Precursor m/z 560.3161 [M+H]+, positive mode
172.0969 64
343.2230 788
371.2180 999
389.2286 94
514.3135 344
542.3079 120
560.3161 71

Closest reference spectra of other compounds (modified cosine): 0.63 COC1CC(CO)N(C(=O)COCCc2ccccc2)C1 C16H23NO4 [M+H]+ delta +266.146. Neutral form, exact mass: 559.3105. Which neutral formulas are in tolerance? C22H44ClF6N5O2 (+0.1 ppm), C26H45N3O10 (-3.0 ppm), C25H45F4N3O4S (+3.8 ppm), C29H46N5O2PS (-3.9 ppm), C30H48ClF2NO2S (+4.6 ppm); 106 CHNOPSFCl formulas within 5 ppm. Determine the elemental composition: C26H45N3O10. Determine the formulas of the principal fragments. 514.3135 C25H44N3O8+, 371.2180 C18H31N2O6+, 343.2230 C17H31N2O5+. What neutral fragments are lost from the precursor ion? CH2O2 (formic acid (or H2O + CO)) to 514.3135. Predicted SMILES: CC(O)C(=O)NC(C(=O)OC(C(=O)NC(C(=O)OC(C)C(=O)NC(C(=O)O)C(C)C)C(C)C)C(C)C)C(C)C. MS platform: Orbitrap ID-X. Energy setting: NCE 15.
